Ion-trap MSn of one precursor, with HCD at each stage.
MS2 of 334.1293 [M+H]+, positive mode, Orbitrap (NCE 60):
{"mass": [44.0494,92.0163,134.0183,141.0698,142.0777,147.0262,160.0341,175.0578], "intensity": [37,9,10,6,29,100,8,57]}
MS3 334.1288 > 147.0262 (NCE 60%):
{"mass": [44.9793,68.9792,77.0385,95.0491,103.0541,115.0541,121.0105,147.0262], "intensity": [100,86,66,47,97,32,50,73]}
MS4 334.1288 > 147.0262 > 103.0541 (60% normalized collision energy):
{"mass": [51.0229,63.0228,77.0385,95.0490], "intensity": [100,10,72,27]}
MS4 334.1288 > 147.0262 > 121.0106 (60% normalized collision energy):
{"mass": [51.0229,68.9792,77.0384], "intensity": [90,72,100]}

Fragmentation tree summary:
C18H24NOS2+ -(C9H17NOS)-> C9H7S+ -(CS)-> C8H7+
C18H24NOS2+ -(C9H17NOS)-> C9H7S+ -(C2H2)-> C7H5S+
Formula	C18H23NOS2
Smiles	CC(Cc1csc2ccccc12)NC(=O)CSC1CCCC1
